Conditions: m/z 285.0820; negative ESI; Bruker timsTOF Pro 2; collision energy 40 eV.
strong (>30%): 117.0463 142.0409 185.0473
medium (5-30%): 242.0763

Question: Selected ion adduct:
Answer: [M-H]-
Question: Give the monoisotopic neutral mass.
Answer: 286.0888
Question: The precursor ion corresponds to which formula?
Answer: C14H13N4OS-
Question: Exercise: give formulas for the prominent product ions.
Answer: 142.0409 C8H4N3-, 117.0463 C7H5N2-
Question: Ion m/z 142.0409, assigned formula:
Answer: C8H4N3-
Question: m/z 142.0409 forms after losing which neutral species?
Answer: C6H9NOS
Question: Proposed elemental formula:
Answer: C14H14N4OS
Question: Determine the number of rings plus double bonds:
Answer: 10
Question: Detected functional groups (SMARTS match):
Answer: amide; pyridine; imidazole; thiazole
Question: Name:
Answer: N-(4-ethyl-5-methyl-1,3-thiazol-2-yl)imidazo[1,2-a]pyridine-6-carboxamide
Question: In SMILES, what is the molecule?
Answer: CCc1nc(NC(=O)c2ccc3nccn3c2)sc1C
